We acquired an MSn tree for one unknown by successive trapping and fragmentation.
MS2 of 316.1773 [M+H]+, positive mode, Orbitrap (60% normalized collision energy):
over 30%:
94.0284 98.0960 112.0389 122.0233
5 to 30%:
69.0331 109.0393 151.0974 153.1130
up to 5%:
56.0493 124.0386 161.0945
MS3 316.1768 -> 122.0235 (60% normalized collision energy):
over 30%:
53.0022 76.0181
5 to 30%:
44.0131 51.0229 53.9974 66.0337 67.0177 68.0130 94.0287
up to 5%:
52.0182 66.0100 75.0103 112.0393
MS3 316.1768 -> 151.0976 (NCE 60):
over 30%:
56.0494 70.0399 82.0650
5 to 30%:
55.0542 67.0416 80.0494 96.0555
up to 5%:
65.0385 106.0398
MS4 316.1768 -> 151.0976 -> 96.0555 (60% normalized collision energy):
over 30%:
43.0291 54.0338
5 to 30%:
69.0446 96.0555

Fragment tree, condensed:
C16H22N5O2+ -(C10H18N4)-> C6H4NO2+
C16H22N5O2+ -(C9H11NO2)-> C7H11N4+ -(C3H5N)-> C4H6N3+
1. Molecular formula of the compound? C16H21N5O2
2. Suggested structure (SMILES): CC(C)n1cnnc1C1CCN(C(=O)c2cncc(O)c2)CC1
